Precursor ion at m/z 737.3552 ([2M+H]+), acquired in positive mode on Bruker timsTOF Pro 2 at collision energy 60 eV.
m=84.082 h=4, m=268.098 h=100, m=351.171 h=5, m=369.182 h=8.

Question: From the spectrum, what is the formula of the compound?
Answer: C21H24N2O4
Question: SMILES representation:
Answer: Cc1cccc(OCC(=O)Nc2cccc(C(=O)N3CCCC(O)C3)c2)c1
